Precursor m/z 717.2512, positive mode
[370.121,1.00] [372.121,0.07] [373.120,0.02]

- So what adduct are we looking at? [2M+Na]+
- Which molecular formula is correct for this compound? C17H21N3O3S
- Which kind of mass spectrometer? Bruker timsTOF Pro 2
- Collision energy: 20 eV
- Collision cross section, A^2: 264.1
